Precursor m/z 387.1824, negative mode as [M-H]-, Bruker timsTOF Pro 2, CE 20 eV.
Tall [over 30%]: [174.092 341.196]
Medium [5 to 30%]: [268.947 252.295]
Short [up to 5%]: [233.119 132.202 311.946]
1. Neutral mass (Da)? 388.1899
2. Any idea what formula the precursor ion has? C23H23N4O2-
3. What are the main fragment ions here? 174.092 C11H12NO-
4. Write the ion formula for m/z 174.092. C11H12NO-
5. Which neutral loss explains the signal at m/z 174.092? C12H11N3O
6. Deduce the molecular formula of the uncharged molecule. C23H24N4O2
7. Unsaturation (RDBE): 14
8. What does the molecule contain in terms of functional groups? phenol, urea, benzene ring, pyrazole
9. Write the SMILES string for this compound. n1(-c2ccc(C(C)NC(=O)N3CC=C(c4ccc(O)cc4)CC3)cc2)cccn1
